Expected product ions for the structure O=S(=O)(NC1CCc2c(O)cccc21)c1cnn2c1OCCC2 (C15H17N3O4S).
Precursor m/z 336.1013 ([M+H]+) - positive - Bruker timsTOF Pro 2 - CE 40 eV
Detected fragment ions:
strong (>30%): 124.064 [C6H8N2O+] 125.071 [C6H9N2O+] 133.066 [C9H9O+] 176.013 204.044 [C6H10N3O3S+]
medium (5-30%): 70.029 95.025 [C4H3N2O+] 96.032 [C4H4N2O+] 105.070 [C8H9+] 146.986 [C3H3N2O3S+] 187.017 [C6H7N2O3S+]
weak (<5%): 97.041 106.046 115.055 [C9H7+] 123.055 [C6H7N2O+] 139.053 158.985 [C4H3N2O3S+] 206.040 [C9H8N3OS+]
Ion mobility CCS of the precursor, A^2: 170.8
